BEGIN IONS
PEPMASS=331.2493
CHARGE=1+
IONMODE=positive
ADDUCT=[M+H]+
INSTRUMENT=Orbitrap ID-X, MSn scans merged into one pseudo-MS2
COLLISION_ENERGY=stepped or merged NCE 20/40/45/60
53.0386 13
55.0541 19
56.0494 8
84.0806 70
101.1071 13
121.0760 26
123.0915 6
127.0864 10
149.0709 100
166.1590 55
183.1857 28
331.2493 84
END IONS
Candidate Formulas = C19H30N4O (+0.2 ppm), C16H31FN4O2 (-3.3 ppm), C17H35N2O2P (-4.8 ppm), C12H27FN10 (+4.9 ppm); 8 CHNOPSFCl formulas within 5 ppm
Formula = C19H30N4O
Fragments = 183.1857 C11H23N2+; 166.1590 C11H20N+; 149.0709 C8H9N2O+; 121.0760 C7H9N2+; 101.1071 C5H13N2+; 84.0806 C5H10N+; 55.0541 C4H7+; 53.0386 C4H5+
Smiles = Cc1ccc(NC(=O)NCC2CCCN2C2CCCCC2)c(C)n1
